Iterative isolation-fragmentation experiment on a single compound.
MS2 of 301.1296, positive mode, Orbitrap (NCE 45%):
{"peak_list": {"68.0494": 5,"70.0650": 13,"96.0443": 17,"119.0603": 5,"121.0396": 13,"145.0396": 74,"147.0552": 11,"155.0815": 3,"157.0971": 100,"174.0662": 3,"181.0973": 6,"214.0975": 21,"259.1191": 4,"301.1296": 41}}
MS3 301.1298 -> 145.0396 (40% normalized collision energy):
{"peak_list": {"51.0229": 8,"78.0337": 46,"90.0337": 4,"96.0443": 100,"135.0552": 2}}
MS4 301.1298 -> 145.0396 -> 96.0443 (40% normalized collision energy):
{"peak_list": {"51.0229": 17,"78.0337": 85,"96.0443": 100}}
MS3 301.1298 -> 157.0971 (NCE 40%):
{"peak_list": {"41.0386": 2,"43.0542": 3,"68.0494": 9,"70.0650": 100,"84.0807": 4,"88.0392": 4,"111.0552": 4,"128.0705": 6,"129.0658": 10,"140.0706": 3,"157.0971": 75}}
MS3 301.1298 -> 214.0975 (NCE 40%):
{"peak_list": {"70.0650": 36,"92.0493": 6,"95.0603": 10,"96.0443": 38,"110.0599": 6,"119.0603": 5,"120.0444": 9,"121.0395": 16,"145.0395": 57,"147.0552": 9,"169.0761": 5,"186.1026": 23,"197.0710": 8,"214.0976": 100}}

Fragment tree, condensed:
C15H17N4O3+ -(C7H12N2O2)-> C8H5N2O+
C15H17N4O3+ -(C8H4N2O)-> C7H13N2O2+
C15H17N4O3+ -(C3H5NO2)-> C12H12N3O+
- Which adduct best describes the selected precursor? [M+H]+
- Formula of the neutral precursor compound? C15H16N4O3
- Inferred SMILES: n1c(N2CCC(N3CCOC3=O)C2)cc(=O)n2ccccc12
